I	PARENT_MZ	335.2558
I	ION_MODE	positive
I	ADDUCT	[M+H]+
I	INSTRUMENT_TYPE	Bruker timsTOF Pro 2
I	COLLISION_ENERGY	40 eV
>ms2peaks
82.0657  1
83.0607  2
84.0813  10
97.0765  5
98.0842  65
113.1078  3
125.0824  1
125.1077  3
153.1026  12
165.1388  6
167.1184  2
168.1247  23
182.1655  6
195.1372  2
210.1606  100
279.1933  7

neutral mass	334.2481
precursor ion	C17H31N6O+
fragments	210.1606 C11H20N3O+, 168.1247 C7H14N5+, 98.0842 C5H10N2+
formula	C17H30N6O
rdbe	6
groups	lactam; tertiary amine; piperazine
smiles	CC(C)(C)n1ncnc1CN1CCN(C2CCCCNC2=O)CC1
